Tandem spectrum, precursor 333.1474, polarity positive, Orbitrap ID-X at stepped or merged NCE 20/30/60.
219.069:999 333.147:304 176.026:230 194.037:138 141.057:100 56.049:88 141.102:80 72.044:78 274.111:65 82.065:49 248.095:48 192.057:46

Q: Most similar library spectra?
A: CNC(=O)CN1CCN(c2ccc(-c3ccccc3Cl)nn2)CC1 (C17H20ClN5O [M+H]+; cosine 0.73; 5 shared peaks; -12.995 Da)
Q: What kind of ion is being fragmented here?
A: [M+H]+
Q: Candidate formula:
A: C17H21ClN4O
Q: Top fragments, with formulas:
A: 219.069 C12H12ClN2+; 176.026 C10H7ClN+; 141.102 C7H13N2O+; 141.057 C10H7N+; 56.049 C3H6N+
Q: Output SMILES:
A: CNC(=O)CN1CCN(c2ccc3ccc(Cl)c(C)c3n2)CC1
